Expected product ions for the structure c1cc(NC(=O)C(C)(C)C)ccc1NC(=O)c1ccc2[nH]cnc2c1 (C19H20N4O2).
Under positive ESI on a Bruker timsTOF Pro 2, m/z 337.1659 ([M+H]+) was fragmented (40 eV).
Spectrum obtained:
263.0938 : 0.10
253.1086 : 0.10
193.1341 : 0.04
145.0404 : 1.00
119.0612 : 0.25
117.0456 : 0.12
